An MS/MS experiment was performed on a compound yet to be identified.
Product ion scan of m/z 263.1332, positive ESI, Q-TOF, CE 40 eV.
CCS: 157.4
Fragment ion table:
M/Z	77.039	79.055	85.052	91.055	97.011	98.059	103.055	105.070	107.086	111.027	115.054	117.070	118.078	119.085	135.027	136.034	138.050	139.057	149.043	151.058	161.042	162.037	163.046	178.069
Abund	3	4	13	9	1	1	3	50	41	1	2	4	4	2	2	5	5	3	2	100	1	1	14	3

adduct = [M+H]+
precursor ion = C13H19N4S+
fragments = 151.058 C9H11S+, 107.086 C8H11+, 105.070 C8H9+, 91.055 C7H7+, 85.052 C2H5N4+
formula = C13H18N4S
groups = thioether, benzene ring
smiles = CCCn1nnnc1CSc1cc(C)ccc1C
